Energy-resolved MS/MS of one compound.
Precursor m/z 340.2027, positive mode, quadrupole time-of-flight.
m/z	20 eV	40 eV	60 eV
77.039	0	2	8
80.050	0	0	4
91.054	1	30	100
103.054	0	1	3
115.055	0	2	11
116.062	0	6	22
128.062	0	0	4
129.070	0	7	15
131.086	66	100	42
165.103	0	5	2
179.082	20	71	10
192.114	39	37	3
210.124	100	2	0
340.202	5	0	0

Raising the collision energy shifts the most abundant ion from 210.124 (C10H16N3O2+) to 91.054 (C7H7+).
- The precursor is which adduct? [M+H]+
- List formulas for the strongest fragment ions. 210.124 C10H16N3O2+, 192.114 C10H14N3O+, 179.082 C9H11N2O2+, 131.086 C10H11+, 129.070 C10H9+, 116.062 C9H8+, 115.055 C9H7+, 91.054 C7H7+
- Based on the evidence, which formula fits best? C20H25N3O2
- Predicted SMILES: CCc1n[nH]c(=O)c(C(=O)N(C)C2CCc3ccccc3C2)c1CC
